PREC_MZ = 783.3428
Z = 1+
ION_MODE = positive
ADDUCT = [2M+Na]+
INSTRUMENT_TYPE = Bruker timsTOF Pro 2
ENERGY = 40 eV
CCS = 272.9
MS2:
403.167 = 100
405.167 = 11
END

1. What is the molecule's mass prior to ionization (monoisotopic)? 380.1770
2. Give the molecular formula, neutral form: C19H28N2O4S
3. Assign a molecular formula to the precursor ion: C38H56N4NaO8S2+
4. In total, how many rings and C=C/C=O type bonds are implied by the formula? 7
